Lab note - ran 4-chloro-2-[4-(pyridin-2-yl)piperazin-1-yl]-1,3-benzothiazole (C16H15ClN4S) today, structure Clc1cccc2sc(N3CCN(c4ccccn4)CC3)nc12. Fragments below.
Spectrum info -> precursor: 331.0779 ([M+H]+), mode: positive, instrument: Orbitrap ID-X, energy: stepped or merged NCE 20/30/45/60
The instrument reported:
tall (30-100%): [331.0772, 121.0756, 211.0089, 147.0913]
medium (5-30%): [96.0441, 183.9980, 169.9823]
short (0-5%): [132.0679, 142.9714, 94.0648, 78.0336, 119.0601, 237.0247, 149.0291]
